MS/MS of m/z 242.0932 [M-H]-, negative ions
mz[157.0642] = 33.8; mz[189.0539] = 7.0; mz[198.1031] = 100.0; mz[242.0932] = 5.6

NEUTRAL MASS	243.1008
FORMULA	C13H13N3O2
GROUPS	carboxylic acid, benzene ring
SMILES	O=C(O)C1CCc2nnc(-c3ccccc3)n2C1
INSTRUMENT	Orbitrap ID-X
COLLISION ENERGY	stepped or merged NCE 20/30/60
